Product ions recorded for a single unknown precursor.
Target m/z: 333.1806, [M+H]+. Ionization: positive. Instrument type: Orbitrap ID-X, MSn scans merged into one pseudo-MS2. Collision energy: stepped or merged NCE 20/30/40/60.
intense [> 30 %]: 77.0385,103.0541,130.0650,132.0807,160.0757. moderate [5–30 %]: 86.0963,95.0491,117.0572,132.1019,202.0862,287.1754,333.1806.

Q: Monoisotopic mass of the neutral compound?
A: 332.1736
Q: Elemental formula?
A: C18H24N2O4
Q: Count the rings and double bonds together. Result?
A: 8
Q: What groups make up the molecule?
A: carboxylic acid, amide, methoxy, benzene ring, indole
Q: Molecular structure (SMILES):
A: COc1cccc2ccn(CCC(=O)NC(CC(C)C)C(=O)O)c12
